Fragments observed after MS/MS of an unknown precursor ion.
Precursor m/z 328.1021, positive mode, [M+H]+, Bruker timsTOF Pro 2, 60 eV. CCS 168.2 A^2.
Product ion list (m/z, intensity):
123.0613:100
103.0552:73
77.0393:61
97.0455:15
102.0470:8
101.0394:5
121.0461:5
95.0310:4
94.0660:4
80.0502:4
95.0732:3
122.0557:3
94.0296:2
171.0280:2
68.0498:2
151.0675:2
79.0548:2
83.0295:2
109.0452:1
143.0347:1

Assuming [M+H]+, what neutral mass results? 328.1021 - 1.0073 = 327.0948 Da.
Of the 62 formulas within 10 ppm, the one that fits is C15H18FNO4S (+2.3 ppm, RDBE 7).
Here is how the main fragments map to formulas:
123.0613 C8H8F+, loss of C7H11NO4S
121.0461 C8H6F+, loss of C7H13NO4S
95.0732 C6H9N+, loss of C9H10FO4S
Which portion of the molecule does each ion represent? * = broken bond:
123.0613 *c1cc(C)c(F)c(C)c1
121.0461 *c1cc(C)c(F)c(C)c1
95.0732 *C1CC2CCC1N2*
Everything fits Cc1cc(S(=O)(=O)N2C3CCC2C(C(=O)O)C3)cc(C)c1F, a C15H18FNO4S molecule.
